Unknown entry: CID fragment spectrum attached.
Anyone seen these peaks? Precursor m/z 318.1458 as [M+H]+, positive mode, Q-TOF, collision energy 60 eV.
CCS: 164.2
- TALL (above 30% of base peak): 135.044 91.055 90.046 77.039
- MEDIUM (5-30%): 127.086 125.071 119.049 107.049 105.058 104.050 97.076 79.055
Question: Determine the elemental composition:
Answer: C16H19N3O4
Question: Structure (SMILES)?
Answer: c1(C)c(OCC(=O)NCc2cccc(C(=O)O)c2)c(C)nn1C
Question: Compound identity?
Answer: 3-({2-[(1,3,5-trimethyl-1H-pyrazol-4-yl)oxy]acetamido}methyl)benzoic acid
